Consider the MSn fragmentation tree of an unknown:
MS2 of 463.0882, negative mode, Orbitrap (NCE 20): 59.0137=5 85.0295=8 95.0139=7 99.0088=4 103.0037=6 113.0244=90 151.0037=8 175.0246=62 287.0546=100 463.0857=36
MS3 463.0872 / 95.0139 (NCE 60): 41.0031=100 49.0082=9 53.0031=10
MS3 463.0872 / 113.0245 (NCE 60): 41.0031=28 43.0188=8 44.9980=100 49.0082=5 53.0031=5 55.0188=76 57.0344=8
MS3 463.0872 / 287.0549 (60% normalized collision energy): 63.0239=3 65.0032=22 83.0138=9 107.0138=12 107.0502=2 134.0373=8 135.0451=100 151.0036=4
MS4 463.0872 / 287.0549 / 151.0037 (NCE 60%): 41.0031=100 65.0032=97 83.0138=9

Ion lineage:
C21H19O12-, minus C16H16O10 gives C5H3O2-
C21H19O12-, minus C16H14O9 gives C5H5O3-
C21H19O12-, minus C6H8O6 gives C15H11O6-, minus C8H8O2 gives C7H3O4-
- What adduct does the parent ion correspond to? [M-H]-
- Elemental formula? C21H20O12
- Class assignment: Phenylpropanoids and polyketides > Flavonoids > Flavonoid glycosides
- Which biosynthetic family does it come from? Shikimates and Phenylpropanoids; Flavonoids; Flavanones
- Structure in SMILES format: O=C1CC(c2ccc(O)c(O)c2)Oc2cc(OC3OC(C(=O)O)C(O)C(O)C3O)cc(O)c21
- Substance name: Eriodictyol 7-O-glucuronide
- Natural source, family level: Asteraceae
